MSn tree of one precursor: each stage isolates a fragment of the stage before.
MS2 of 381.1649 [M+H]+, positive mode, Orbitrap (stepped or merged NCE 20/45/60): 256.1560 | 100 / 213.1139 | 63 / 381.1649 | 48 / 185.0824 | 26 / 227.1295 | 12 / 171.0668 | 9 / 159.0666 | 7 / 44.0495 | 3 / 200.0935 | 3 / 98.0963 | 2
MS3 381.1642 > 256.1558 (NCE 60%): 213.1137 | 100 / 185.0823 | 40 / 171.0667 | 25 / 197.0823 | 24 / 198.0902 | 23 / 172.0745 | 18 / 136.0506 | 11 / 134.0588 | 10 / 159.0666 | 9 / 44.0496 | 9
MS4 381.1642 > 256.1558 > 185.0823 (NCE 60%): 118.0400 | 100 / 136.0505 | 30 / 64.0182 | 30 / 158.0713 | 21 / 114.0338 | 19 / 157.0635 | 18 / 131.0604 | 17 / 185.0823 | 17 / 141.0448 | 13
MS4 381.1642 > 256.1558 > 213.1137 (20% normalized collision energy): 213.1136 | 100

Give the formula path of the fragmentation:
C17H20F3N6O+ -(C3H2F3NO)-> C14H18N5+ -(C4H9N)-> C10H9N4+
C17H20F3N6O+ -(C3H2F3NO)-> C14H18N5+ -(C2H5N)-> C12H13N4+
What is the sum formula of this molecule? C17H19F3N6O. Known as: Upadacitinib. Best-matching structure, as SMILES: CCC1CN(C(=O)NCC(F)(F)F)CC1c1cnc2cnc3[nH]ccc3n12.
